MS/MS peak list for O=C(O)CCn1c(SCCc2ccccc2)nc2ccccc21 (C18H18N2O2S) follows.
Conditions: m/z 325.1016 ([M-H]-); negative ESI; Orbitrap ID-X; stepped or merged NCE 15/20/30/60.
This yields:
325.1017 11
253.0807 35
221.0392 6
149.0174 100
148.0092 4
117.0452 4
